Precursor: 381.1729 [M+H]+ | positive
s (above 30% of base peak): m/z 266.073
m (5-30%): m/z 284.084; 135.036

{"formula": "C21H21FN4O2", "smiles": "N1(C(=O)c2nc(-c3ccccc3)n(-c3ccc(F)cc3)n2)CC(C(C)(C)O)C1", "instrument": "Bruker timsTOF Pro 2", "collision_energy": "40 eV", "ccs": "195.7"}
